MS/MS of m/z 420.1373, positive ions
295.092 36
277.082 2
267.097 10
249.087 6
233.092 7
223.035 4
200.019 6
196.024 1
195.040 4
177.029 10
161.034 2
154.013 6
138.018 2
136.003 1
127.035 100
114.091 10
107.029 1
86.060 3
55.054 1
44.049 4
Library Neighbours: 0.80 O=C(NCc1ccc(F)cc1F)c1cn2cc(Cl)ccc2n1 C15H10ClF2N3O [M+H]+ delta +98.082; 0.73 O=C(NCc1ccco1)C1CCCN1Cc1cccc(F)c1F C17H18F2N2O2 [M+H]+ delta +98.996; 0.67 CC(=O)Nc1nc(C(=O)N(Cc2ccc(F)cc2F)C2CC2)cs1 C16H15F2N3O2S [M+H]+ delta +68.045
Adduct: [M+H]+
Candidate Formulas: C16H15F6N7 (+1.7 ppm), C20H19F2N3O5 (+1.8 ppm), C18H24F2NO6P (-2.2 ppm), C17H32Cl2FNOS2 (+3.3 ppm), C14H30ClN3O5S2 (-3.6 ppm); 92 CHNOPSFCl formulas within 5 ppm
Formula: C20H19F2N3O5
Smiles: CC1CCOC2Cn3cc(C(=O)NCc4ccc(F)cc4F)c(=O)c(O)c3C(=O)N12
Name: Dolutegravir
Instrument: Orbitrap ID-X
Collision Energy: NCE 60%
